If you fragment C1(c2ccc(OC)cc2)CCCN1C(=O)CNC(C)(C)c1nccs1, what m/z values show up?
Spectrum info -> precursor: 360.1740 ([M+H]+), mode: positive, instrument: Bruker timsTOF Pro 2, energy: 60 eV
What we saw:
M/Z  Height
91.055  26
98.007  10
121.066  28
126.038  100
129.071  16
131.050  14
146.074  37
161.097  60
CCS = 183.3
